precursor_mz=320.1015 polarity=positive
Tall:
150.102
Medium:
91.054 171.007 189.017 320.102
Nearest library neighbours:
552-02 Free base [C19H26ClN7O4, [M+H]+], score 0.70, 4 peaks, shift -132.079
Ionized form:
[M+H]+
Formula:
C13H14ClN7O
For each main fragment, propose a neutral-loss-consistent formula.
171.007 C5H4ClN4O+; 150.102 C8H12N3+; 91.054 C7H7+
Identify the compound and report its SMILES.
NC(=NCc1ccccc1)NC(=O)c1nc(Cl)c(N)nc1N
Name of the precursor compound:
Benzamil
MS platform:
Orbitrap ID-X
Which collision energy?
30% (normalized)
